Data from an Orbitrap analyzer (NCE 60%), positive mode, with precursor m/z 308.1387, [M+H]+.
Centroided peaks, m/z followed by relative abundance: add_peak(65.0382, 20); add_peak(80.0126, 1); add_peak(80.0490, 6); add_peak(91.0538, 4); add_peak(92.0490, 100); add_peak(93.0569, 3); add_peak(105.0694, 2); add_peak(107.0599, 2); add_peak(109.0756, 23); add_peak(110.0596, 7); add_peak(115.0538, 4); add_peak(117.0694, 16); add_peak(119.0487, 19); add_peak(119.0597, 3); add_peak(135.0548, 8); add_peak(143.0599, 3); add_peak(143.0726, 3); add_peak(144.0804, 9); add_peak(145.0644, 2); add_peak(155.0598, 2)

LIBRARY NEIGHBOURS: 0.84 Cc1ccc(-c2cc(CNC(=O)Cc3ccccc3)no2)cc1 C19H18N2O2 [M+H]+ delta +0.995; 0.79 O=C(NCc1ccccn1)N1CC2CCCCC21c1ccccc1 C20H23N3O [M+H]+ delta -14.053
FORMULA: C18H17N3O2
FRAGMENTS: 144.0804 C10H10N+, 135.0548 C7H7N2O+, 109.0756 C6H9N2+, 92.0490 C6H6N+, 91.0538 C7H7+, 80.0490 C5H6N+
SMILES: Cc1ccc(-c2cc(CC(=O)NCc3cccnc3)no2)cc1
